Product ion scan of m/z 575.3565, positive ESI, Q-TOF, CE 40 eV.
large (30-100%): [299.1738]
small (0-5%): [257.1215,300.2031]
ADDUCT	[2M+Na]+
FORMULA	C16H24N2O2
FRAGMENTS	299.1738 C16H24N2NaO2+
